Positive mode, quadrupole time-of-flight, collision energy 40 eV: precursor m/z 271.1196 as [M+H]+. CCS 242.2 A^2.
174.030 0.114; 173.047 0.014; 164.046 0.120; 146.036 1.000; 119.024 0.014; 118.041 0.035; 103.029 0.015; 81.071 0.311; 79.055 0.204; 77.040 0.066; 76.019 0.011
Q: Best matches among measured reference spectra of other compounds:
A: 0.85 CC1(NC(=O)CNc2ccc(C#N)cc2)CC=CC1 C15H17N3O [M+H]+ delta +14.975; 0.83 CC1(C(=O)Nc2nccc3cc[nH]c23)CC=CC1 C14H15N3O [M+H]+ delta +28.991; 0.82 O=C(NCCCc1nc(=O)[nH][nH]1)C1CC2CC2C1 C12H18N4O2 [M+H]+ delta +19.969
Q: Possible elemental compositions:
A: C11H23FO2S2 (-0.1 ppm), C14H14N4O2 (+2.4 ppm), C8H16F2N4O4 (-6.1 ppm); 21 CHNOPSFCl formulas within 10 ppm
Q: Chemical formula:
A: C14H14N4O2
Q: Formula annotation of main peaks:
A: 174.030 C8H4N3O2+; 146.036 C7H4N3O+; 81.071 C6H9+; 79.055 C6H7+; 77.040 C6H5+
Q: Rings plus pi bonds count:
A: 10
Q: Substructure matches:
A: amide; pyridine; pyrimidine
Q: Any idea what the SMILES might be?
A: c1(C(=O)NC2CC3CC3C2)cc2c(=O)[nH]cnc2cn1
